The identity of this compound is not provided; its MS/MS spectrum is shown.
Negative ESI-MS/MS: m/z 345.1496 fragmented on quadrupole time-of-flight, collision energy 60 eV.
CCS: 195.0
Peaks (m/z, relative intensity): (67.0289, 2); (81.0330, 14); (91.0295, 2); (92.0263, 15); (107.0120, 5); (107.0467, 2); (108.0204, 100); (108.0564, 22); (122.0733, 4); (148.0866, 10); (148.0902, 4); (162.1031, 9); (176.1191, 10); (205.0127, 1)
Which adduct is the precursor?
[M-H]-
Annotated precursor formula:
C18H22ClN4O-
The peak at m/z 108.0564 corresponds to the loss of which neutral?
C13H16ClNO
Composition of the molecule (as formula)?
C18H23ClN4O
Hydrogen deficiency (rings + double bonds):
9
Molecular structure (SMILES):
CCN(CCC1CC1)C(=O)Nc1cnn(Cc2ccc(Cl)cc2)c1
